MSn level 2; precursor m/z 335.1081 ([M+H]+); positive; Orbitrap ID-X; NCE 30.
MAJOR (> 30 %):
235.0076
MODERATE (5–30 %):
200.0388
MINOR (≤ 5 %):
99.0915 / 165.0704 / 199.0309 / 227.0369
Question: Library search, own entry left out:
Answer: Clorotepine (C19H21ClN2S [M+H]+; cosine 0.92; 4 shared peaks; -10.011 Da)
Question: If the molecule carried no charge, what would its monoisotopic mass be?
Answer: 334.1004
Question: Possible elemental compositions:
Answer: C13H17ClF2N4O2 (0.0 ppm), C14H23O5PS (+1.3 ppm), C18H20Cl2N2 (+1.4 ppm), C11H24FO6PS (-2.1 ppm), C24H14O2 (+4.3 ppm); 44 CHNOPSFCl formulas within 5 ppm
Question: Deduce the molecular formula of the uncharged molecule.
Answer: C18H20Cl2N2
Question: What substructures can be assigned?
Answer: tertiary amine, benzene ring, piperazine, aryl chloride
Question: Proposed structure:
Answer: CN1CCN(C(c2cccc(Cl)c2)c2ccccc2Cl)CC1
